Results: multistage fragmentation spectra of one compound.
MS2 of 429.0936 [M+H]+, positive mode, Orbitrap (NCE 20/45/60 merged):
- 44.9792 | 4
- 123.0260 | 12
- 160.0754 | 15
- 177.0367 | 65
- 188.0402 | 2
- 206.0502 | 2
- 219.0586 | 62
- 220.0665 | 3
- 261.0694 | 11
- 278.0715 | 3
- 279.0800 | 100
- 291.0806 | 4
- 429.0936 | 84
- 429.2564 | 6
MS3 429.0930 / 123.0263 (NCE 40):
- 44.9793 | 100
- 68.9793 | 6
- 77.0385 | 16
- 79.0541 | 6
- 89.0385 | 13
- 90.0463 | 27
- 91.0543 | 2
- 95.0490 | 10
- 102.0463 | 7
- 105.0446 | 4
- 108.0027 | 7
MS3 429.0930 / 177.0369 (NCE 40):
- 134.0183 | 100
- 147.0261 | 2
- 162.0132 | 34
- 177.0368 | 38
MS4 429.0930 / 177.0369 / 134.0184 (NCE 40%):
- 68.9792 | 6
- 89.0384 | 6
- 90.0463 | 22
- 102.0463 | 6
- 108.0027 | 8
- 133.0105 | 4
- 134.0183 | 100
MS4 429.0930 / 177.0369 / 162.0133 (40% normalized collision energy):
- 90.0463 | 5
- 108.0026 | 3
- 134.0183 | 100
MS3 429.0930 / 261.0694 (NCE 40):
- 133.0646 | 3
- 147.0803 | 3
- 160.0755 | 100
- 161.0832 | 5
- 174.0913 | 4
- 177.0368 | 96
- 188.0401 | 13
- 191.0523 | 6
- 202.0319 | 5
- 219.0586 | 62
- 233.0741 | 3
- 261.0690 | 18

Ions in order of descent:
C21H21N2O4S2+, minus C14H14N2O4S gives C7H7S+
C21H21N2O4S2+, minus C8H8O2S gives C13H13N2O2S+
From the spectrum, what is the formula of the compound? C21H20N2O4S2. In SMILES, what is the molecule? COc1ccc(-c2nc(NC(=O)CSc3ccccc3)sc2CCC(=O)O)cc1.
